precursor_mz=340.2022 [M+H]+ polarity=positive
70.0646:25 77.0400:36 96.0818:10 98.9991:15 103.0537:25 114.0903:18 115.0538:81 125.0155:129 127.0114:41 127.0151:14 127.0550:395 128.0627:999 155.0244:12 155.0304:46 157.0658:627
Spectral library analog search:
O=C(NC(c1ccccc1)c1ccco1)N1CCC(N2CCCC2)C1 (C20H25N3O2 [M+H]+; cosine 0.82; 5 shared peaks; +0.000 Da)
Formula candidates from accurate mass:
C11H27FN7O2P (+0.4 ppm), C20H25N3O2 (+0.7 ppm), C14H27F2N3O4 (-6.0 ppm); 29 CHNOPSFCl formulas within 10 ppm
Determine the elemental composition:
C20H25N3O2
Proposed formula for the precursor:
C20H26N3O2+
Main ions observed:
157.0658 C11H9O+; 128.0627 C10H8+; 127.0550 C10H7+; 77.0400 C6H5+
Interpret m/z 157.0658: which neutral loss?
C9H17N3O
Structure, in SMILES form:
CN1C2CCC1CN(C(=O)NC(c1ccccc1)c1ccco1)CC2
Instrument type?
Bruker timsTOF Pro 2
Collision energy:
60 eV
CCS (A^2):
181.6
